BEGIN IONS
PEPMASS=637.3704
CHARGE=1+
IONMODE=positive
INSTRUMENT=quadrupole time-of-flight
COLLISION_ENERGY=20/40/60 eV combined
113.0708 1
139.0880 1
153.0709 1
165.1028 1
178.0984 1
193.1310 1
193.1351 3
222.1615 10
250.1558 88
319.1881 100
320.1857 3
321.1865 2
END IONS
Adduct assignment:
[2M+H]+
Composition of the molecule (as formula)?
C15H22N6O2
Substructure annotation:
tertiary amine, piperidine, pyrimidine
SMILES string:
Cn1c(CN2CCCCC2Cn2cncn2)cc(=O)n(C)c1=O
